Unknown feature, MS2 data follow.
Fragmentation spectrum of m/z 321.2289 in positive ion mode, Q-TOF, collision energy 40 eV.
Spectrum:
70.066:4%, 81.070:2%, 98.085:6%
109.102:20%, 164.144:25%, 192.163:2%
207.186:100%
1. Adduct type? [M+H]+
2. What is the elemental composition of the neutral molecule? C17H28N4O2
3. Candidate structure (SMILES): COCc1noc(CN2CCN(CC34CCC(CC3)C4)CC2)n1
